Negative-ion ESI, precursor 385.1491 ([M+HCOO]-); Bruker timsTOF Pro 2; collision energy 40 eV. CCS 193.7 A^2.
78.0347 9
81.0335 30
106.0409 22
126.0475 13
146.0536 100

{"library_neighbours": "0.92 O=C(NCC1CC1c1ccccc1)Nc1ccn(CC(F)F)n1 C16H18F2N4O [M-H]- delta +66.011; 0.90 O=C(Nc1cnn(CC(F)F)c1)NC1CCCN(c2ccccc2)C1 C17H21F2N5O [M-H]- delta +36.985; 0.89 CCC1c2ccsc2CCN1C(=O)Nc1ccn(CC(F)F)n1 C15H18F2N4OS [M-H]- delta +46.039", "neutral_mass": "340.1511", "formula": "C16H19F3N4O", "precursor_ion": "C17H20F3N4O3-", "fragments": "146.0536 C5H6F2N3-; 126.0475 C5H5FN3-; 106.0409 C5H4N3-", "smiles": "Cc1cc(F)ccc1CC(C)NC(=O)Nc1ccn(CC(F)F)n1"}
